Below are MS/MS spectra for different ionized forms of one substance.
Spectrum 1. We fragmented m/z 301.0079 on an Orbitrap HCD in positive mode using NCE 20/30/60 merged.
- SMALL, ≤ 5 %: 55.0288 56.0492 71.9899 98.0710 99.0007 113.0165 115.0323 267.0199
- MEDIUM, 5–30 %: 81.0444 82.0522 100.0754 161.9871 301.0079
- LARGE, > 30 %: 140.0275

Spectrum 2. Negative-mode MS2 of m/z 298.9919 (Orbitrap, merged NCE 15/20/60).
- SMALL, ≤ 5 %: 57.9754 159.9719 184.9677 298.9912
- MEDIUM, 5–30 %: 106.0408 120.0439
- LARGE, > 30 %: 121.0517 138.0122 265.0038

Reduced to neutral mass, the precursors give 300.0006 from 301.0079 as [M+H]+, 299.9992 from 298.9919 as [M-H]-.
1. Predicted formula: C11H10Cl2N4S
2. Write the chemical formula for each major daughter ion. from the [M-H]- precursor, 265.0038 C11H7Cl2N4-; 121.0517 C5H5N4-; 120.0439 C5H4N4-; 106.0408 C5H4N3-; 57.9754 CNS-
3. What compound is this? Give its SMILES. Cc1cc2n(n1)SC(Nc1cc(Cl)ccc1Cl)N2
